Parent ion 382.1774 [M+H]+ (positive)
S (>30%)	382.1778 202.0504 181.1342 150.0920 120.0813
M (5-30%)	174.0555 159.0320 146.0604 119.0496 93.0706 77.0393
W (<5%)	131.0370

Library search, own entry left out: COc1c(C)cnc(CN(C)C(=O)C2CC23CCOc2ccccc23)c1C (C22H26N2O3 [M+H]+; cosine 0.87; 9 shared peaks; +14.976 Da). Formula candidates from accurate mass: C15H28ClF4NO3 (+1.9 ppm), C15H25F2N3O6 (-2.7 ppm), C21H23N3O4 (+3.3 ppm), C13H28Cl2F3N5 (+7.2 ppm), C20H29Cl2N3 (-9.8 ppm); 79 CHNOPSFCl formulas within 10 ppm. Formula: C21H23N3O4. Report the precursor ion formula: C21H24N3O4+. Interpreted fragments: 202.0504 C11H8NO3+, 181.1342 C10H17N2O+, 159.0320 C9H5NO2+, 150.0920 C9H12NO+, 146.0604 C9H8NO+, 120.0813 C8H10N+, 119.0496 C8H7O+, 77.0393 C6H5+. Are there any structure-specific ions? 77.0393 = phenyl. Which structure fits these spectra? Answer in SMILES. COc1ccc2c(O)c(C(=O)N(C)Cc3ncc(C)c(OC)c3C)cnc2c1. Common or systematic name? 4-hydroxy-7-methoxy-N-[(4-methoxy-3,5-dimethylpyridin-2-yl)methyl]-N-methylquinoline-3-carboxamide. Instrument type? Bruker timsTOF Pro 2. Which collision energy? stepped 20/40/60 eV.
